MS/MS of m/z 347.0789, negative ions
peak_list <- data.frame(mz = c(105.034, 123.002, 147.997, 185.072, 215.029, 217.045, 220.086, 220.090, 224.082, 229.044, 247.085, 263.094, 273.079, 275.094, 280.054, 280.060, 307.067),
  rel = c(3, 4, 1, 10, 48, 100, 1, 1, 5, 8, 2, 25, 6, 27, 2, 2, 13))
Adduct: [M-H]-
Formula: C16H14F2N4OS
Smiles: Cc1c(-c2ccccc2)[nH]c(SCc2nccn2C(F)F)nc1=O
Instrument: Bruker timsTOF Pro 2
Collision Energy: 40 eV
Ccs: 179.4
